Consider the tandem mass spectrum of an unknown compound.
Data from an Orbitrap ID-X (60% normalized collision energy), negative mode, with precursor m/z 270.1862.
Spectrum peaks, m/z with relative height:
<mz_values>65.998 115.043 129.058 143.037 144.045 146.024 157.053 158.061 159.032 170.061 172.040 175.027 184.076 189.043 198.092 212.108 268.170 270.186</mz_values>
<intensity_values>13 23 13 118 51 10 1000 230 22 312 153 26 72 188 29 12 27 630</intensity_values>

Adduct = [M-H]-
Formula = C18H25NO
Smiles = CCCCCCCCCc1cc(=O)c2ccccc2[nH]1
Name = 2-Nonylquinolin-4(1h)-One
